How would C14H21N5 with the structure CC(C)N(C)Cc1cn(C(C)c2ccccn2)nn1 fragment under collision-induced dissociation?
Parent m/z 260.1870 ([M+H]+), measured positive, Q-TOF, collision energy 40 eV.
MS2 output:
above 30% of base peak: 106.066
5-30%: 78.035, 117.058, 118.065, 143.061
below 5%: 86.097, 118.052, 131.060, 132.081, 159.092
Collision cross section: 165.9
